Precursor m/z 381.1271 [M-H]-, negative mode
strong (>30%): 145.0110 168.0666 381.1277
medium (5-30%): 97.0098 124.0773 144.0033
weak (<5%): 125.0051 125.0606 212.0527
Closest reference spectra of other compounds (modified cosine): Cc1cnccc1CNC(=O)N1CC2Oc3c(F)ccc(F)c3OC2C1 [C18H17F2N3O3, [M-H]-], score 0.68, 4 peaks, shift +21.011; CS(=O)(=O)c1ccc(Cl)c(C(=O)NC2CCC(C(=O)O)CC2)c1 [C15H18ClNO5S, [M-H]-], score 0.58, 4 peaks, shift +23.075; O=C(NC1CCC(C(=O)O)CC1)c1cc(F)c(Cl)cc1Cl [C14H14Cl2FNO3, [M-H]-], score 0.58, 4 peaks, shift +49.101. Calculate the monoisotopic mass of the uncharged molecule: 382.1340. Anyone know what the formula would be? C18H20F2N2O5. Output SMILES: O=C(O)C1CCC(NC(=O)N2CC3Oc4c(F)ccc(F)c4OC3C2)CC1. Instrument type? Bruker timsTOF Pro 2. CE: 20/40/60 eV combined. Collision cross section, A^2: 198.6.
